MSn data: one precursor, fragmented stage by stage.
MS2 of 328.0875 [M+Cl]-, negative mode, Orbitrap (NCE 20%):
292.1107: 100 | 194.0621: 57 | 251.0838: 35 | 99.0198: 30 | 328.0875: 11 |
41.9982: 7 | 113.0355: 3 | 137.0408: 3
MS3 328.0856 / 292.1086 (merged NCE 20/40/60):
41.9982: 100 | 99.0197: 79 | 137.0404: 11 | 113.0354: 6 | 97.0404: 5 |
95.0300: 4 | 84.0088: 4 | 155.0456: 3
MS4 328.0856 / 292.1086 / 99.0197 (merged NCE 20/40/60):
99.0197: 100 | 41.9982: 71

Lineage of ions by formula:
C14H16ClFN3O3-, minus ClH gives C14H15FN3O3-
Elemental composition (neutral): C14H16FN3O3
Propose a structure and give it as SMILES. Cc1nocc1NC(=O)NCC(C)(O)c1ccc(F)cc1
